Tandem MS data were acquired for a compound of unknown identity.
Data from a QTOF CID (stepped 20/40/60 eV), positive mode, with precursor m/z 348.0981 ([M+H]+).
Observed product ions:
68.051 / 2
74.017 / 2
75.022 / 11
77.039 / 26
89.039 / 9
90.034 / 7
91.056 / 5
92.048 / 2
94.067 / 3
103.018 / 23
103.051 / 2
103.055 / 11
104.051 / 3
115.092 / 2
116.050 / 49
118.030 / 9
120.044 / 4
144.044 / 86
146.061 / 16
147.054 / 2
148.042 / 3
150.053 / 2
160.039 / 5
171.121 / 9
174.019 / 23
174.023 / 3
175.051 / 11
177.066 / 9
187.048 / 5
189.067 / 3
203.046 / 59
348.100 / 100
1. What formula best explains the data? C19H13N3O4
2. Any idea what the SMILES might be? CN1C(=O)c2ccc(NC(=O)c3cc(-c4ccccc4)no3)cc2C1=O
